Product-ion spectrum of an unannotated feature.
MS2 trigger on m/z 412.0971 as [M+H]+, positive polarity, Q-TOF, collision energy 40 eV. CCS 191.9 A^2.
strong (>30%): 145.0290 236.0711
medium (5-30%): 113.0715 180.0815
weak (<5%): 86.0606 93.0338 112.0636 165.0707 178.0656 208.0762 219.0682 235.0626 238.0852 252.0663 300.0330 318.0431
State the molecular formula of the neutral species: C20H17N3O5S. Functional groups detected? amide; aniline nitrogen; sulfonamide; benzene ring; furan. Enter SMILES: Cc1noc(NS(=O)(=O)c2ccc(NC(=O)c3cc4ccccc4o3)cc2)c1C.
